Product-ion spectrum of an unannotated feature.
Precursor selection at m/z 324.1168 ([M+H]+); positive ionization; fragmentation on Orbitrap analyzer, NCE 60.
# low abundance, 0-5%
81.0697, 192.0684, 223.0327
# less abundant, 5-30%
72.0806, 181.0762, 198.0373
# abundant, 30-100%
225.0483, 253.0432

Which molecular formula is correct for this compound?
C18H17N3OS
Structure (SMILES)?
Nc1c(C(=O)N2CCCC2)sc2nc(-c3ccccc3)ccc12
